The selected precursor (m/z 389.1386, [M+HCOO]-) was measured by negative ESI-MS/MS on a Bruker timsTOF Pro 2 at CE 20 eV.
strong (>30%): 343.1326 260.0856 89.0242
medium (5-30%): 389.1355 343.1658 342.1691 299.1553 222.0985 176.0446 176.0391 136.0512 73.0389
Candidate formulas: C16H17FN6O2 (+2.0 ppm), C11H26ClN4O4P (+6.9 ppm), C13H27ClFN2O3P (-8.1 ppm), C14H27Cl2FN2O2 (-8.6 ppm); 71 CHNOPSFCl formulas within 10 ppm
Which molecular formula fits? C16H17FN6O2
Assign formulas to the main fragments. 343.1326 C16H16FN6O2-; 260.0856 C13H11FN3O2-; 136.0512 C6H6N3O-
Structure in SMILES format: OC1(Cn2ccnn2)CCN(Cc2nc(-c3ccc(F)cc3)no2)C1
